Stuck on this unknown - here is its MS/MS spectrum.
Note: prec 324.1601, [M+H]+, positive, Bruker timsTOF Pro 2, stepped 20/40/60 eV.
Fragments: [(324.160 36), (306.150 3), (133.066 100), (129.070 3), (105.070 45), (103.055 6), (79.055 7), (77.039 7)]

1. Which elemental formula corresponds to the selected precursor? C20H22NO3+
2. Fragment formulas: 133.066 C9H9O+; 105.070 C8H9+; 79.055 C6H7+
3. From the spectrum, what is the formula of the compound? C20H21NO3
4. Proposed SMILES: Cc1cccc(C(=O)N2CC(C(=O)O)C(c3ccccc3)C2)c1C
5. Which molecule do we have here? rac-(3R,4R)-1-(2,3-dimethylbenzoyl)-4-phenylpyrrolidine-3-carboxylic acid
